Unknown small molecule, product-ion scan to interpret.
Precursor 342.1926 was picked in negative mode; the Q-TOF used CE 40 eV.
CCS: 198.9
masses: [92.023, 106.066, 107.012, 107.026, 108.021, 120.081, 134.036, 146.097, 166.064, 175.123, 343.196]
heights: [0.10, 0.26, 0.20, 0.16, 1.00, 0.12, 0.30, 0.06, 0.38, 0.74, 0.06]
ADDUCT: [M-H]-
FORMULA: C18H25N5O2
SMILES: COCCn1cc(NC(=O)N2CCN(c3cccc(C)c3)CC2)cn1
